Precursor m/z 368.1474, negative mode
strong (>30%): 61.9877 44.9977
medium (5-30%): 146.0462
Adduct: [M+HCOO]-
Neutral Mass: 323.1495
Formula: C16H17N7O
Groups: amide; pyridine; pyrrolidine
Smiles: C1CCN(c2ccc3nnc(CNC(=O)c4ccncc4)n3n2)C1
Instrument: Orbitrap ID-X
Collision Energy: NCE 60
